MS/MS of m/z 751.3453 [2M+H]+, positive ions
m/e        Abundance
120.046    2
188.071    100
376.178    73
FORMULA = C21H21N5O2
PRECURSOR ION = C42H43N10O4+
SMILES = CCc1n[nH]c(-c2ccccc2NC(=O)c2ccc(NC(=O)C3CC3)cc2)n1
NAME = 4-cyclopropaneamido-N-[2-(3-ethyl-1H-1,2,4-triazol-5-yl)phenyl]benzamide
INSTRUMENT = Bruker timsTOF Pro 2
COLLISION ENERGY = 40 eV
CCS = 255.4
